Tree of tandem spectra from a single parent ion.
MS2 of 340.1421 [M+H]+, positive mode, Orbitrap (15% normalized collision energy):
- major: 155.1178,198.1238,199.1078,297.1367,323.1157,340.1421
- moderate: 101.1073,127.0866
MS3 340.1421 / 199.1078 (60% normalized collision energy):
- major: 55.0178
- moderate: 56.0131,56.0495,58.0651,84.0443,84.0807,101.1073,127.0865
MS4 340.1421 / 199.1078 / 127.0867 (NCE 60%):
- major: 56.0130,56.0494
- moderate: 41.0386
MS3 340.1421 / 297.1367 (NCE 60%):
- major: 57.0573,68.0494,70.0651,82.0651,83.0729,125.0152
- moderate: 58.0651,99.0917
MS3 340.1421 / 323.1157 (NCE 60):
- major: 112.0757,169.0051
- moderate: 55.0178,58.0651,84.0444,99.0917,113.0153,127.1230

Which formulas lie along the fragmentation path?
C16H23ClN3O3+, minus C7H8ClN gives C9H15N2O3+, minus C3H4O2 gives C6H11N2O+
C16H23ClN3O3+, minus CHNO gives C15H22ClN2O2+
C16H23ClN3O3+, minus H3N gives C16H20ClN2O3+
{"formula": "C16H22ClN3O3", "smiles": "Cc1cc(Cl)ccc1OC(C)C(=O)N1CCCN(C(N)=O)CC1"}
